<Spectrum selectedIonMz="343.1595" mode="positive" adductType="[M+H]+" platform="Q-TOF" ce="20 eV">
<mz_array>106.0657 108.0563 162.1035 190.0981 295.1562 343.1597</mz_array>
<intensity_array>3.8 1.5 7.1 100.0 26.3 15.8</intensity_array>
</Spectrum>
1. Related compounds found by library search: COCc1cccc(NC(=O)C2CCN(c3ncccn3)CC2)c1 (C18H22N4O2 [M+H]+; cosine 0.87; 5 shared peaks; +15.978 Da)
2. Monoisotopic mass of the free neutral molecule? 342.1514
3. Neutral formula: C18H22N4OS
4. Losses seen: CH4S (methanethiol) to 295.1562
5. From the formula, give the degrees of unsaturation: 10
6. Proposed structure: CSCc1ccc(NC(=O)C2CCN(c3cnccn3)CC2)cc1
7. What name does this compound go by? N-{4-[(methylsulfanyl)methyl]phenyl}-1-(pyrazin-2-yl)piperidine-4-carboxamide
